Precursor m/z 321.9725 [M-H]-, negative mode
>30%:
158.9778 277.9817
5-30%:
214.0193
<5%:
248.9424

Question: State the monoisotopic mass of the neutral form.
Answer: 322.9786
Question: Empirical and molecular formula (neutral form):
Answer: C11H11Cl2NO4S
Question: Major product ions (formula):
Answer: 277.9817 C10H10Cl2NO2S-
Question: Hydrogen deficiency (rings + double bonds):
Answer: 6
Question: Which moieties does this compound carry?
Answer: carboxylic acid; sulfonamide; benzene ring; aryl chloride
Question: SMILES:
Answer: O=C(O)CC1(NS(=O)(=O)c2ccc(Cl)c(Cl)c2)CC1
Question: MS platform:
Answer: Bruker timsTOF Pro 2
Question: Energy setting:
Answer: 20 eV
Question: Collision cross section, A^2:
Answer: 245.5
